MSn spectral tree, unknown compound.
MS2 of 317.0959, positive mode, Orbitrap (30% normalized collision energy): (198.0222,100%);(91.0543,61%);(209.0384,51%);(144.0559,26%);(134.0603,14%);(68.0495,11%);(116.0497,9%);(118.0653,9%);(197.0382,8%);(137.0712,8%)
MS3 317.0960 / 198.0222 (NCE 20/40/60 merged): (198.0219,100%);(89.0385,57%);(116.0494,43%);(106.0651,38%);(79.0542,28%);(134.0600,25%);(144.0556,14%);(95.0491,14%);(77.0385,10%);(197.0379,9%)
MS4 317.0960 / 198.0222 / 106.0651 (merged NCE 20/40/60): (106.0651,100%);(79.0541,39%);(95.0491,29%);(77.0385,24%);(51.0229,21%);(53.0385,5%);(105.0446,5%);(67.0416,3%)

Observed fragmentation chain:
C16H17N2O3S+, minus C8H9N gives C8H8NO3S+, minus CO3S gives C7H8N+
Adduct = [M+H]+
Formula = C16H16N2O3S
Smiles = Cc1cccc(S(=O)(=O)N2CC3C4C=CC(O4)C3C2)c1C#N
